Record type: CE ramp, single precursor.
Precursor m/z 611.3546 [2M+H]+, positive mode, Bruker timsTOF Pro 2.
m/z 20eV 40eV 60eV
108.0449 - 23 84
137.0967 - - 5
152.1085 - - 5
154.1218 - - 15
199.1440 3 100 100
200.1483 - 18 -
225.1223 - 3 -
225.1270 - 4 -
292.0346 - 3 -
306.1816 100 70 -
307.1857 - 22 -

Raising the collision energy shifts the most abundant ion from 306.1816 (C16H24N3O3+) to 199.1440 (C10H19N2O2+).
1. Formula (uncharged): C16H23N3O3
2. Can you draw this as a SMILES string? Cc1[nH]ccc1C(=O)N1CCC(C2CCC(C(N)=O)O2)CC1
3. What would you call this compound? (2R,5S)-5-[1-(2-methyl-1H-pyrrole-3-carbonyl)piperidin-4-yl]oxolane-2-carboxamide
